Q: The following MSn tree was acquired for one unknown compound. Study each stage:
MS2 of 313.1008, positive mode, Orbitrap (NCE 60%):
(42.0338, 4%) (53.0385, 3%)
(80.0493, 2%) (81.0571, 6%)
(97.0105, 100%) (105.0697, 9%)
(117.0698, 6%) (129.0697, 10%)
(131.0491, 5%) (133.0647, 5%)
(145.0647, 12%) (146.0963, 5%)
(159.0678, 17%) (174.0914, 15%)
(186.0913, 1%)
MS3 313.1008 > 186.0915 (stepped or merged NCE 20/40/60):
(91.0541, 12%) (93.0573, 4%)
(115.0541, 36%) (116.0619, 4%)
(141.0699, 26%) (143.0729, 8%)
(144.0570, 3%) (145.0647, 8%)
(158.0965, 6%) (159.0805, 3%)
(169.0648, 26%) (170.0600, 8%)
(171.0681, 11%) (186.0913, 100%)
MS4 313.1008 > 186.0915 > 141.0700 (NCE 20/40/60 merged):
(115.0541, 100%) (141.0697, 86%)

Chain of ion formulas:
C17H17N2O2S+ -(C5H5NOS)-> C12H12NO+ -(CH3NO)-> C11H9+
- Precursor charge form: [M+H-H2O]+
- Best-fit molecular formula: C17H18N2O3S
- In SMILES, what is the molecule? c1c(C(C)(O)CNC(=O)NCc2cccs2)oc2ccccc12
